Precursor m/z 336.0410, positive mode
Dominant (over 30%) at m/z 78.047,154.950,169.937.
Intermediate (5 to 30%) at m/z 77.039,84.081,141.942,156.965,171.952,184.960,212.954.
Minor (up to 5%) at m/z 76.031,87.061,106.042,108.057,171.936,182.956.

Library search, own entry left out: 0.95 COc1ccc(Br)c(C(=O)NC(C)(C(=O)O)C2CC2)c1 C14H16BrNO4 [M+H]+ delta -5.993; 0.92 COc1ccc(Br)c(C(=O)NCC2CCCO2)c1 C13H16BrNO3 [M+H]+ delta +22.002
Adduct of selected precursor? [M+H]+
MolecularFormula: C13H16BrF2NO2
What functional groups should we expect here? amide; methoxy; benzene ring; aryl bromide
Which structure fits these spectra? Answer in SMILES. C(C)(F)(F)CCCNC(=O)c1cc(OC)ccc1Br
Instrument: Bruker timsTOF Pro 2
CE: 60 eV
Collision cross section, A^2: 160.1
